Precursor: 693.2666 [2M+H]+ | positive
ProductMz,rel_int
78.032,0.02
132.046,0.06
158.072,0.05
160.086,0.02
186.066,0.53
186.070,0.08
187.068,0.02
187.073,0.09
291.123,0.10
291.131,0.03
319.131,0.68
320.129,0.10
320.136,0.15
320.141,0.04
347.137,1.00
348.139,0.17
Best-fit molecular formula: C17H14N8O. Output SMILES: c1(-c2n[nH]c(C)n2)cccc(C(=O)Nc2cccc(-c3nnn[nH]3)c2)c1. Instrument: Bruker timsTOF Pro 2. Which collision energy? stepped 20/40/60 eV. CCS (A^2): 267.3.
